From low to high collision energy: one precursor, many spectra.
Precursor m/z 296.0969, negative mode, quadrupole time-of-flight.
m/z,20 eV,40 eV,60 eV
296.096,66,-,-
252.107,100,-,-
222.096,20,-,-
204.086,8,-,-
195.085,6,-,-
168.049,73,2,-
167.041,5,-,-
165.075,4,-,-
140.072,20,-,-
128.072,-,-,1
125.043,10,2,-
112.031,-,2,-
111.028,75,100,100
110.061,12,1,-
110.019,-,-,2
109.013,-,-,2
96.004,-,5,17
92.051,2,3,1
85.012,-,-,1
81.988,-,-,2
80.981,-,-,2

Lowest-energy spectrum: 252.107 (C13H18NO2S-) on top. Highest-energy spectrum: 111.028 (C6H7S-) on top.
1. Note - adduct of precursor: [M-H]-
2. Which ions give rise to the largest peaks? 252.107 C13H18NO2S-, 222.096 C12H16NOS-, 168.049 C8H10NOS-, 140.072 C7H10NO2-, 111.028 C6H7S-, 110.061 C6H8NO-, 96.004 C5H4S-
3. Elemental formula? C14H19NO4S
4. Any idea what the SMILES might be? CCc1ccc(C(=O)N(CC(=O)O)C2CCOCC2)s1
